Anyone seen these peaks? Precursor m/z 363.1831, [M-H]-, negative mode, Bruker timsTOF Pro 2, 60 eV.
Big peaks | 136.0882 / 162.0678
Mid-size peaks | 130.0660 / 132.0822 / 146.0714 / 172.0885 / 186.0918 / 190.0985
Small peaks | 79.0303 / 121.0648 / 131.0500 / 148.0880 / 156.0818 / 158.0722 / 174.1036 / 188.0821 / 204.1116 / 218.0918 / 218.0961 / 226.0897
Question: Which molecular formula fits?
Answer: C21H24N4O2
Question: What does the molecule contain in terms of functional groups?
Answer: amide; lactam; benzene ring; pyrazole
Question: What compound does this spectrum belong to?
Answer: N-(3-cyclopropyl-4-methyl-1H-pyrazol-5-yl)-1-(2,3-dihydro-1H-inden-5-yl)-5-oxopyrrolidine-3-carboxamide
Question: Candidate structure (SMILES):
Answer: Cc1c(C2CC2)n[nH]c1NC(=O)C1CC(=O)N(c2ccc3c(c2)CCC3)C1
